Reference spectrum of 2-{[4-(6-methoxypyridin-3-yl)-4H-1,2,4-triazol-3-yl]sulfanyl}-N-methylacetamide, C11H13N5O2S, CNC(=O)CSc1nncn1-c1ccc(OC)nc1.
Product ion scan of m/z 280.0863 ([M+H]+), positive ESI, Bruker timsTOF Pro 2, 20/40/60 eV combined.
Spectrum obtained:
124.0095 = 5
135.0018 = 3
152.0046 = 12
167.0280 = 41
169.0241 = 3
177.0778 = 3 C8H9N4O+
221.0497 = 15 C9H9N4OS+
249.0447 = 100 C10H9N4O2S+
280.0856 = 9 C11H14N5O2S+
Collision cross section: 161.7
